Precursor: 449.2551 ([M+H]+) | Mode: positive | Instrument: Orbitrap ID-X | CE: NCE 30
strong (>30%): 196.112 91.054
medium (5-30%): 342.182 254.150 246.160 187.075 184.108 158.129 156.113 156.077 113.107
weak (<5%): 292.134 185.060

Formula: C26H32N4O3
Smiles: NC(=O)CN1CCCN(C(=O)C2CCC(=O)N(Cc3ccccc3)C2c2ccccc2)CC1
